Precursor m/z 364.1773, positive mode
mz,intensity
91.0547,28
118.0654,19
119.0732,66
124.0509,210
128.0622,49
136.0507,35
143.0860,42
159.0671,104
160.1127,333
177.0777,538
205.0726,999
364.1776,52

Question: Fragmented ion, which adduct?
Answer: [M+H]+
Question: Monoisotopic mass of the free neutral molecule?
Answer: 363.1695
Question: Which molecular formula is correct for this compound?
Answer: C20H21N5O2
Question: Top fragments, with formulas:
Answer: 205.0726 C9H9N4O2+, 177.0777 C8H9N4O+, 160.1127 C11H14N+
Question: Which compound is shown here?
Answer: 1-methyl-6-(3-oxo-3-{1-phenyl-3-azabicyclo[3.1.0]hexan-3-yl}propyl)-1H,4H,5H-pyrazolo[3,4-d]pyrimidin-4-one
Question: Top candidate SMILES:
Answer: Cn1ncc2c(=O)[nH]c(CCC(=O)N3CC4CC4(c4ccccc4)C3)nc21
Question: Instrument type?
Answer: Bruker timsTOF Pro 2
Question: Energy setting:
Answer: stepped 20/40/60 eV
Question: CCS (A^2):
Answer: 193.6
